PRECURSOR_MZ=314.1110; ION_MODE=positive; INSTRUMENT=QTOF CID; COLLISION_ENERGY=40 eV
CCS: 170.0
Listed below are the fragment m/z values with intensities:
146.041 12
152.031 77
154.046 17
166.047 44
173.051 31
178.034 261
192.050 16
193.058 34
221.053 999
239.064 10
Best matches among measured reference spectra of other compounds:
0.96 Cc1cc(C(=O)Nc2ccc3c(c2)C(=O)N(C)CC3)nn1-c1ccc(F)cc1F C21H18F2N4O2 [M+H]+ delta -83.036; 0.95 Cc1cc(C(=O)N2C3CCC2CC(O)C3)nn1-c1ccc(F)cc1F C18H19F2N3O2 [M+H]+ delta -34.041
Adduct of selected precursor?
[M+H]+
Theoretical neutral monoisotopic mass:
313.1027
Formula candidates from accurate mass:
C11H18ClF6N (+1.7 ppm), C12H19N5OS2 (+2.0 ppm), C17H13F2N3O (+3.4 ppm), C13H19ClF3NO2 (-6.1 ppm), C14H17F2N3OS (-7.4 ppm); 45 CHNOPSFCl formulas within 10 ppm
Candidate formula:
C17H13F2N3O
What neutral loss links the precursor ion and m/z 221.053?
C6H7N
Determine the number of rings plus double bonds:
12
Q: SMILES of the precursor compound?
N(CC#C)(CC#C)C(=O)c1cc(C)n(-c2ccc(F)cc2F)n1
